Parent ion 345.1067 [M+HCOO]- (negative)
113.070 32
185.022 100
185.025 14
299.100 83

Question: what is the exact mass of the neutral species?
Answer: 300.1086
Question: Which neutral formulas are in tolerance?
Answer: C14H15F3N2O2 (-0.2 ppm), C10H20O10 (+9.5 ppm), C16H22ClFS (-9.9 ppm); 44 CHNOPSFCl formulas within 10 ppm
Question: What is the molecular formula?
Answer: C14H15F3N2O2
Question: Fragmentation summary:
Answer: 299.100 C14H14F3N2O2-; 185.022 C9H4F3O-
Question: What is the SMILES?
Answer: C1C(C(N)=O)CCN1C(=O)Cc1cccc(C(F)(F)F)c1
Question: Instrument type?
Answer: Bruker timsTOF Pro 2
Question: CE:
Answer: 20/40/60 eV combined
Question: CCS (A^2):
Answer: 175.5
